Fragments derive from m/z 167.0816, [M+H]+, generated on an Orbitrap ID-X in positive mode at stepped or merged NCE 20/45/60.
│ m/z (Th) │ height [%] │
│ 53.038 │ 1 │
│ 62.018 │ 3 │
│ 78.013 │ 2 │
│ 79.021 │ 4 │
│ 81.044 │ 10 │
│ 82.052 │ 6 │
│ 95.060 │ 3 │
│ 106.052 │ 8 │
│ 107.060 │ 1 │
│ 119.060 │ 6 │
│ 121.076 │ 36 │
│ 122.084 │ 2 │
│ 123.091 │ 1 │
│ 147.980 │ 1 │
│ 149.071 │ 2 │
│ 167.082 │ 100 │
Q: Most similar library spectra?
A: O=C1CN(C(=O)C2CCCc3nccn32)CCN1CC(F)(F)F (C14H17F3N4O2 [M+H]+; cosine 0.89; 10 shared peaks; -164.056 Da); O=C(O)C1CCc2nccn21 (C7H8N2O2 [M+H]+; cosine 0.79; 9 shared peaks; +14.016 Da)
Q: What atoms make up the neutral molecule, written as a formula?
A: C8H10N2O2
Q: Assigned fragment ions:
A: 121.076 C7H9N2+; 119.060 C7H7N2+; 106.052 C6H6N2+; 82.052 C4H6N2+; 81.044 C4H5N2+
Q: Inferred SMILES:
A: O=C(O)C1CCn2ccnc2C1
